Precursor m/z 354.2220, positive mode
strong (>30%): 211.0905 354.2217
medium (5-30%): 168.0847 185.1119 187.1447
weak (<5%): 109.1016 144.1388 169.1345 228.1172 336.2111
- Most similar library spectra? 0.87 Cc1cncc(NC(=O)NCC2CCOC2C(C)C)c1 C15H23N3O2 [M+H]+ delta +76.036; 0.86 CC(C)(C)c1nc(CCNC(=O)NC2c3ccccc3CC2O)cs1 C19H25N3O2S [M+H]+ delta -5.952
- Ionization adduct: [M+H]+
- What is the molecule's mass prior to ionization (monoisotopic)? 353.2137
- Determine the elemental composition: C18H31N3O2S
- Assign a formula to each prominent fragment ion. 211.0905 C10H15N2OS+; 187.1447 C9H19N2O2+; 168.0847 C9H14NS+
- Number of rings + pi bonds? 5
- SMILES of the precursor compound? CC1(C)CC(NC(=O)NCCc2nc(C(C)(C)C)cs2)C(C)(C)O1
- Instrument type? Bruker timsTOF Pro 2
- Energy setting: 20 eV
- CCS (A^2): 191.1
